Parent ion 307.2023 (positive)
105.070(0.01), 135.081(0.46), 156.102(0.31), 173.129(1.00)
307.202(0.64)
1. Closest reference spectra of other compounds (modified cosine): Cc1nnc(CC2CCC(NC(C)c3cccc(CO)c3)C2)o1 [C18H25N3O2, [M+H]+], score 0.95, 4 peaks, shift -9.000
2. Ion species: [M+H]+
3. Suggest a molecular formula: C17H26N2O3
4. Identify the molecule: 5-({[1-(3-methoxyphenyl)ethyl]amino}methyl)-N,N-dimethyloxolane-2-carboxamide
5. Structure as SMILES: N(C)(C)C(=O)C1CCC(CNC(C)c2cccc(OC)c2)O1
6. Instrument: Bruker timsTOF Pro 2
7. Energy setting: 20 eV
8. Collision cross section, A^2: 174.6
